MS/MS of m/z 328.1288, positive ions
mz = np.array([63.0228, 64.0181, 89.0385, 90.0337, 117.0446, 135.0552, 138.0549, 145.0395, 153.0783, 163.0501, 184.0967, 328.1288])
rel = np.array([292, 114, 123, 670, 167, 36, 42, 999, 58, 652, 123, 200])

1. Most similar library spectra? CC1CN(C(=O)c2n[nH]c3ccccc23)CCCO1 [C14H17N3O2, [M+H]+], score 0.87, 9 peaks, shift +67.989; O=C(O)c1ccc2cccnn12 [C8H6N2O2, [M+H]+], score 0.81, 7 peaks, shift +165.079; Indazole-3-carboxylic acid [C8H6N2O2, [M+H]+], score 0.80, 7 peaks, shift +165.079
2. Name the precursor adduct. [M+H]+
3. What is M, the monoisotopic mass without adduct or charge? 327.1219
4. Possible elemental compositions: C14H21ClF3NO2 (+0.7 ppm), C17H17N3O4 (-1.2 ppm), C13H21F3NO3P (+1.2 ppm), C17H23ClFNS (-2.6 ppm); 26 CHNOPSFCl formulas within 5 ppm
5. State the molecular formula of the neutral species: C17H17N3O4
6. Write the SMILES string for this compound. COc1cc(NC(=O)c2n[nH]c3ccccc23)cc(OC)c1OC
7. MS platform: Orbitrap ID-X, MSn scans merged into one pseudo-MS2
8. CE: merged NCE 20/30/40/60
